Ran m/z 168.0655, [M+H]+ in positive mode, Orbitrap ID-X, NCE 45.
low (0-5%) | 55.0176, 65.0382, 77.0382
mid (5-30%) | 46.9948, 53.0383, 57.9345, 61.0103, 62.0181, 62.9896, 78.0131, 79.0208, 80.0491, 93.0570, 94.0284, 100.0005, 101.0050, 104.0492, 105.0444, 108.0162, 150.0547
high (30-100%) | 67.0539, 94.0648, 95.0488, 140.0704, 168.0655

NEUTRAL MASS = 167.0582
PRECURSOR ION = C8H10NO3+
FORMULA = C8H9NO3
GROUPS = carboxylic acid, pyridine
SMILES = CCc1c[nH]c(=O)c(C(=O)O)c1
